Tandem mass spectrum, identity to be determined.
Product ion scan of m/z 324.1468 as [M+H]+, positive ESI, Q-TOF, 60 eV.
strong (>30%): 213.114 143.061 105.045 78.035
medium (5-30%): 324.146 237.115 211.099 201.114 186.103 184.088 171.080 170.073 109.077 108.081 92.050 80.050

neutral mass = 323.1382
precursor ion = C17H18N5O2+
fragments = 237.115 C14H13N4+, 213.114 C12H13N4+, 211.099 C12H11N4+, 186.103 C11H12N3+, 184.088 C11H10N3+, 105.045 C6H5N2+, 80.050 C5H6N+, 78.035 C5H4N+
formula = C17H17N5O2
groups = imide; pyridine; pyrrolidine; pyrimidine
smiles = Cc1nc(-c2ccccn2)nc(N2CC3C(=O)NC(=O)C3C2)c1C
